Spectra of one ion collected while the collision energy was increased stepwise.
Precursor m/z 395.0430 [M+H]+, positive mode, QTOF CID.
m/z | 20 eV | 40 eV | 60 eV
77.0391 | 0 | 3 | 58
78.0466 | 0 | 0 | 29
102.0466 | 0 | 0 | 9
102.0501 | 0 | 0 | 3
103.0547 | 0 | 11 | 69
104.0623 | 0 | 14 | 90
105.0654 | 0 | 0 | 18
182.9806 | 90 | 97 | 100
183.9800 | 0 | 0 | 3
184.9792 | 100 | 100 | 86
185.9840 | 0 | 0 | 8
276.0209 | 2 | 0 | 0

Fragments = 182.9806 C8H8Br+, 104.0623 C8H8+, 103.0547 C8H7+, 78.0466 C6H6+, 77.0391 C6H5+
Formula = C17H19BrN2O2S
Smiles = Cc1ccc(CNc2cccc(S(=O)(=O)NC3CC3)c2)cc1Br
